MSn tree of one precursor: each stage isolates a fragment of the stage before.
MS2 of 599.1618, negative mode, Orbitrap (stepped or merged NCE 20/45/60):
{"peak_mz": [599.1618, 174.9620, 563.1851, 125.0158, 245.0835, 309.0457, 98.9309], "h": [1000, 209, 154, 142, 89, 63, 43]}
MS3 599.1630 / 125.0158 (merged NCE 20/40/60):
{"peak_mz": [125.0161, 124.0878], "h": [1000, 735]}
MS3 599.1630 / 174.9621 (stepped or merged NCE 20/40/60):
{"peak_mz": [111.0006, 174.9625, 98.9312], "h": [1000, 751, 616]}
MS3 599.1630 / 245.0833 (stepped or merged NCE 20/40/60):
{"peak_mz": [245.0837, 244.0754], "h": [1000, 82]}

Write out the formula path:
C31H28ClN6O3S-, minus C25H24N6O gives C6H4ClO2S-
- What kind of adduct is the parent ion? [M-H]-
- Elemental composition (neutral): C31H29ClN6O3S
- What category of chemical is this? Diazines / Pyrimidines and pyrimidine derivatives
- Identify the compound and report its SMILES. Cc1ccc2c(NS(=O)(=O)c3ccccc3Cl)cccc2c1Oc1ncccc1-c1ccnc(NC2CCCNC2)n1
- Annotated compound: Kira8
